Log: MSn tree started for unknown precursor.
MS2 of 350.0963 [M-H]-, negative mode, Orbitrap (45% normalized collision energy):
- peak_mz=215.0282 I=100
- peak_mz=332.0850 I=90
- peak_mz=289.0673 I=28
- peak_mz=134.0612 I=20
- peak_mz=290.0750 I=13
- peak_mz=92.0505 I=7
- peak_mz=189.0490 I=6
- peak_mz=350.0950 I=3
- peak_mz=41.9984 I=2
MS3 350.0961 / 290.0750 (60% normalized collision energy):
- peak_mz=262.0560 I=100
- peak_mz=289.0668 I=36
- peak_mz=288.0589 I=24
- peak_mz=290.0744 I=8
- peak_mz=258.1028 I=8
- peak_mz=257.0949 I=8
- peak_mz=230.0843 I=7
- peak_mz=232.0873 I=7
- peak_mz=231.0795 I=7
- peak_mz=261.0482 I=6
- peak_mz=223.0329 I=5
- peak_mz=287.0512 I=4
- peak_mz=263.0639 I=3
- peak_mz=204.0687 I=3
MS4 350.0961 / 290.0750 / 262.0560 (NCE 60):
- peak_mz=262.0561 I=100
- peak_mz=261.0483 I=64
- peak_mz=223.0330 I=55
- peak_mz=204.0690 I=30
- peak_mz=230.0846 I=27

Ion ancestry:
C19H16N3O2S-, minus C2H4O2 gives C17H12N3S-, minus CH2N gives C16H10N2S-
FORMULA: C19H17N3O2S
CLASS: Benzenoids > Benzene and substituted derivatives > Anilides
SMILES: CC(=O)Nc1ccc(C(=O)Nc2cc(-c3cccs3)ccc2N)cc1
